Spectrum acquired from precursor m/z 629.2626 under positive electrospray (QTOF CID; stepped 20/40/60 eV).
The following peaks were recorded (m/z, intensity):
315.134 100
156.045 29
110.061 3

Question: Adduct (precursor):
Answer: [2M+H]+
Question: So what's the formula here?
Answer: C17H18N2O4
Question: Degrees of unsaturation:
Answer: 10
Question: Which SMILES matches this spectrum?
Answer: n1cccc2ccc(C(=O)N3CCC(COC)(C(=O)O)C3)cc12
Question: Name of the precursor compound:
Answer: 3-(methoxymethyl)-1-(quinoline-7-carbonyl)pyrrolidine-3-carboxylic acid
